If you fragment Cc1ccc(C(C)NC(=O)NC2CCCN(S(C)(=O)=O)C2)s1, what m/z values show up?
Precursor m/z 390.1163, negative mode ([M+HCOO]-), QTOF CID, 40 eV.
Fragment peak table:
m=266.1329 h=8 C13H20N3OS-, m=177.0706 h=100 C6H13N2O2S-, m=140.0549 h=12 C7H10NS-, m=93.9990 h=11, m=63.9632 h=9 O2S-
